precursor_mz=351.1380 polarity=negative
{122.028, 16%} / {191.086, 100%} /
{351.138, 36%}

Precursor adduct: [M-H]-. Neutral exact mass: 352.1457. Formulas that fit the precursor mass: C17H24N2O4S (-1.1 ppm), C11H23F3N2O7 (-1.3 ppm), C13H17F5N6 (+5.1 ppm), C19H26Cl2N2 (-5.8 ppm), C14H23ClF2N4O2 (-7.1 ppm); 69 CHNOPSFCl formulas within 10 ppm. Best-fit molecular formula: C17H24N2O4S. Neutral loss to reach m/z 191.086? C10H8O2. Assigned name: 1-[2-(2,3-dihydro-1-benzofuran-5-yl)acetyl]-N-(propan-2-yl)pyrrolidine-3-sulfonamide. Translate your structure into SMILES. CC(C)NS(=O)(=O)C1CCN(C(=O)Cc2ccc3c(c2)CCO3)C1. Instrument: Bruker timsTOF Pro 2. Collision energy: 20 eV. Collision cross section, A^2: 202.3.
